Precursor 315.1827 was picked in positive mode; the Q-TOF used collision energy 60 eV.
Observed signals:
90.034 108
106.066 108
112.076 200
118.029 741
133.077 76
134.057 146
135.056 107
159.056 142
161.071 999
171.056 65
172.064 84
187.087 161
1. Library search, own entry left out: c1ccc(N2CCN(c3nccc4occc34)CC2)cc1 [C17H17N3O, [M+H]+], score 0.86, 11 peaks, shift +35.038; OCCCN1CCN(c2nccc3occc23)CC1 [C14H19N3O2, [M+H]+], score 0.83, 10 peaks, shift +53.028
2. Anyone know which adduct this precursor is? [M+H]+
3. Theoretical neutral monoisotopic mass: 314.1743
4. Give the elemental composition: C17H22N4O2
5. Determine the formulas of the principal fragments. 187.087 C11H11N2O+, 161.071 C9H9N2O+, 159.056 C9H7N2O+, 135.056 C7H7N2O+, 118.029 C7H4NO+, 112.076 C6H10NO+, 106.066 C7H8N+, 90.034 C6H4N+
6. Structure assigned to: 5-(4-{furo[3,2-c]pyridin-4-yl}piperazin-1-yl)azepan-2-one
7. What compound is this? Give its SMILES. O=C1CCC(N2CCN(c3nccc4occc34)CC2)CCN1
